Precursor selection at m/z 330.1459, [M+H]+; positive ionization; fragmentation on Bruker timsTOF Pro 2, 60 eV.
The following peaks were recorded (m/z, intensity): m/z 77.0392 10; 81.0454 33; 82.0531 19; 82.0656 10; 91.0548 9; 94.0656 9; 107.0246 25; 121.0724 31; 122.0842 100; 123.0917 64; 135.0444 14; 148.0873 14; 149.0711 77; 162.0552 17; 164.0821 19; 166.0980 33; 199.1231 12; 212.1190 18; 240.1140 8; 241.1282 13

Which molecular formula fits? C17H19N3O4. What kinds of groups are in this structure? carboxylic acid, amide, methoxy, benzene ring, imidazole. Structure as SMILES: COc1cccc(C(NC(=O)c2cnc3n2CCCC3)C(=O)O)c1.
